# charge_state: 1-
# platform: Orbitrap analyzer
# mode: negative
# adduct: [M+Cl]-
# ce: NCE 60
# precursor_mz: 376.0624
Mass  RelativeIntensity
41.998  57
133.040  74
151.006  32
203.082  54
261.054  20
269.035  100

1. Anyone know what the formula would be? C18H16ClN3O2
2. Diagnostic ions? 41.998 = cyanate
3. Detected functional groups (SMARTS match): amide, benzene ring, aryl chloride
4. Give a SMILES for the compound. CC(C)C(=O)Nc1ccc(-c2nc(-c3ccc(Cl)cc3)no2)cc1
